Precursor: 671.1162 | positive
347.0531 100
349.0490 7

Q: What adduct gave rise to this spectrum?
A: [2M+Na]+
Q: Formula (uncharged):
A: C16H14F2O3S
Q: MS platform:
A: Bruker timsTOF Pro 2
Q: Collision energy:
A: 20 eV
Q: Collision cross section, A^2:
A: 236.1
